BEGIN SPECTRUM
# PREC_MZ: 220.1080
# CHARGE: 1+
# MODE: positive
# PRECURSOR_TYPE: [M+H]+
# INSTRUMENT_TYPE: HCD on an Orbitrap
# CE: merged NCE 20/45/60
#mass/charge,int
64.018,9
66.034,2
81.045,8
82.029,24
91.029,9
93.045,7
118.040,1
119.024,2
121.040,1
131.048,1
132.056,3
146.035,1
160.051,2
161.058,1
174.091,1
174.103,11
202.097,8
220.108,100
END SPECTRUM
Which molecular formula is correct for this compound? C11H13N3O2
Please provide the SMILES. n1nc(CC(C)C)n2cccc(C(=O)O)c12
